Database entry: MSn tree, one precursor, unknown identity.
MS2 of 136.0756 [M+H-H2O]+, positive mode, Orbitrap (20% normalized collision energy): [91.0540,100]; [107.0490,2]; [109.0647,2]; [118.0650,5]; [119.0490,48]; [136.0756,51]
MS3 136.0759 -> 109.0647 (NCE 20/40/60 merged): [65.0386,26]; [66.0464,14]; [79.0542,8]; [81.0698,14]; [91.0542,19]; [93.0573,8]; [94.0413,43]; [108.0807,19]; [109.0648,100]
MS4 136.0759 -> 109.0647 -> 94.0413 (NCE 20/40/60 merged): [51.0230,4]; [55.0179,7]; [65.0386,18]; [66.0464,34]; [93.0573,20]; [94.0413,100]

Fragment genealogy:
C8H10NO+ -(CHN)-> C7H9O+ -(CH3)-> C6H6O+
1. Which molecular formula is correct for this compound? C8H11NO2
2. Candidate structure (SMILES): C(N)C(O)c1ccc(O)cc1
3. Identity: Octopamine
